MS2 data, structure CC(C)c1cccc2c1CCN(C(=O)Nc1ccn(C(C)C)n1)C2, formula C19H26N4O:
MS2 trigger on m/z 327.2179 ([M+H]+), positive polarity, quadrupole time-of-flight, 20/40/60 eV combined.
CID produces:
1) (82.0409;2) "C3H4N3+"
2) (91.0554;4) "C7H7+"
3) (105.0707;9) "C8H9+"
4) (110.0357;31) "C4H4N3O+"
5) (115.0551;2) "C9H7+"
6) (117.0707;6) "C9H9+"
7) (119.0863;8) "C9H11+"
8) (129.0708;7) "C10H9+"
9) (131.0862;9) "C10H11+"
10) (134.0972;6) "C9H12N+"
11) (144.0940;7) "C11H12+"
12) (147.1178;10) "C11H15+"
13) (152.0827;20) "C7H10N3O+"
14) (159.1176;21) "C12H15+"
15) (176.1443;48) "C12H18N+"
16) (327.2188;100) "C19H27N4O+"
CCS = 189.3
